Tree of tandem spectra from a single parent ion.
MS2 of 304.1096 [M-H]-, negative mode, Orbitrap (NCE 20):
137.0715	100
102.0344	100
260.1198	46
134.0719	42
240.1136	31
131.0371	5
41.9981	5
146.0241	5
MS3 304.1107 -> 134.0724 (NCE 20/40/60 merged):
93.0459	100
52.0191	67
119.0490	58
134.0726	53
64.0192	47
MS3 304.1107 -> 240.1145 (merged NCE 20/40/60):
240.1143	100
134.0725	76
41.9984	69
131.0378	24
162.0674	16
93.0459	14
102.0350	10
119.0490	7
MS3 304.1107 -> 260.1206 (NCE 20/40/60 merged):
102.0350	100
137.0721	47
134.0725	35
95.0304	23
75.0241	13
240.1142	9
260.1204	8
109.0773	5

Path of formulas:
C15H15FN3O3- -(C8H7FO3)-> C7H8N3-
C15H15FN3O3- -(CHFO2)-> C14H14N3O-
C15H15FN3O3- -(CO2)-> C14H15FN3O-
{"formula": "C15H16FN3O3", "name": "2-(2-fluorophenyl)-2-[(1,3,5-trimethyl-1H-pyrazol-4-yl)formamido]acetic acid", "smiles": "c1(F)ccccc1C(NC(=O)c1c(C)nn(C)c1C)C(=O)O"}
